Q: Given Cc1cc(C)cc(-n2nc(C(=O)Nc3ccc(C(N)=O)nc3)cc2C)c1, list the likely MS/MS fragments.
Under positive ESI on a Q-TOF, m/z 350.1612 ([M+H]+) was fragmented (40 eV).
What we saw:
s, > 30 %: 305.1403
m, 5–30 %: 213.1033,262.1295,277.1459
w, ≤ 5 %: 145.0891,158.0972,160.1110,170.0851,185.1079,212.0950,278.1414
CCS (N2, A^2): 198.4
